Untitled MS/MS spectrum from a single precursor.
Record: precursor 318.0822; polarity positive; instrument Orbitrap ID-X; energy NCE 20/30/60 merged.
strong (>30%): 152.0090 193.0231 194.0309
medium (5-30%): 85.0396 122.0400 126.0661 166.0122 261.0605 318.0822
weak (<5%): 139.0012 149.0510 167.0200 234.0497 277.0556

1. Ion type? [M+H]+
2. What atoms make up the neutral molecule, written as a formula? C14H12FN5OS
3. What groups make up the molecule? benzene ring; thiazole; aryl fluoride
4. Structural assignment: CC(=NNc1nc(-c2ccc(F)cc2)cs1)c1nonc1C
